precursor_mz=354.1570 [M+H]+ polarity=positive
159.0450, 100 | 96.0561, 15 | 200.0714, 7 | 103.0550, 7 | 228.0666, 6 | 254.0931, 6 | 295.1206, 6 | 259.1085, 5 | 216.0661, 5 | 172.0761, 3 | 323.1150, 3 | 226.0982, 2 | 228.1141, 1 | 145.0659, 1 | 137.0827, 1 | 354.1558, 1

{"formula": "C18H19N5O3", "groups": "amide, benzene ring, furan", "name": "N,3-dimethyl-7-(5-methyl-1-benzofuran-2-carbonyl)-5H,6H,7H,8H-[1,2,4]triazolo[4,3-a]pyrazine-6-carboxamide", "smiles": "O=C(c1cc2cc(C)ccc2o1)N1Cc2nnc(C)n2CC1C(=O)NC", "instrument": "Bruker timsTOF Pro 2", "collision_energy": "40 eV", "ccs": "188.1"}
